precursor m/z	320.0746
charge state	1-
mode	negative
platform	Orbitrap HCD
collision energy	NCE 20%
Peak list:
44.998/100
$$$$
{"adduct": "[M+HCOO]-", "formula": "C10H17N3O2S2", "smiles": "CC(C)(C)c1nsc(N2CC(S(C)(=O)=O)C2)n1"}
